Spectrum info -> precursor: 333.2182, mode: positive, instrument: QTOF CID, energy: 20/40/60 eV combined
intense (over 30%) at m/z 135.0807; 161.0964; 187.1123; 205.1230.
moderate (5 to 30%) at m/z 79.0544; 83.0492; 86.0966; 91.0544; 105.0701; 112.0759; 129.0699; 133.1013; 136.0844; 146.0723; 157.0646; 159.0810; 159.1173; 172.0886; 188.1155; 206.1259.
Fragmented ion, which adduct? [M+H]+
Write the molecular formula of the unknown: C19H28N2O3
In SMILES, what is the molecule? Cc1ccc(CNC(=O)N(C)C2CCC2)c(OCC2CCOC2)c1
